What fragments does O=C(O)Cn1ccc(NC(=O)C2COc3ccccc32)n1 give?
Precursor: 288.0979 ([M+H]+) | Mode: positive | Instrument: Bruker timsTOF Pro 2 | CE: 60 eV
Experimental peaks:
65.039 (rel. 6) "C5H5+"
69.044 (rel. 3) "C3H5N2+"
91.055 (rel. 100) "C7H7+"
96.056 (rel. 18) "C4H6N3+"
108.056 (rel. 3) "C5H6N3+"
119.050 (rel. 7) "C8H7O+"
122.035 (rel. 5) "C5H4N3O+"
Collision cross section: 166.7
